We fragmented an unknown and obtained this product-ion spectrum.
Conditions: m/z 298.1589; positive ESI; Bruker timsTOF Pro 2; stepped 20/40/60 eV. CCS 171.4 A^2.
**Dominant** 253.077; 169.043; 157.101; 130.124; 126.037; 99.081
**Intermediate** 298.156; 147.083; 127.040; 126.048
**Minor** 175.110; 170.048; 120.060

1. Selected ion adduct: [M+H]+
2. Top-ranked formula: C14H23N3O2S
3. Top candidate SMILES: Cc1cnc(C(C)NC(=O)N(C)CC2CCOCC2)s1
